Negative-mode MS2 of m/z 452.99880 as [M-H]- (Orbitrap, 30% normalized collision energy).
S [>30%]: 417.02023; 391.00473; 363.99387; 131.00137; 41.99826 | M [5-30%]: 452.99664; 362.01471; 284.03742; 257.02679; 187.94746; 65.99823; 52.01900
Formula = C18H15ClN2O6S2
Fragments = 417.02023 C18H13N2O6S2-; 187.94746 C5H2NO3S2-; 131.00137 C4H4ClN2O-; 65.99823 C3NO-; 52.01900 C3H2N-
Class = Organoheterocyclic compounds / Benzodioxoles
Smiles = Cc1cc2c(cc1CC(=O)c1sccc1S(=O)(=O)Nc1onc(C)c1Cl)OCO2
Name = Sitaxsentan
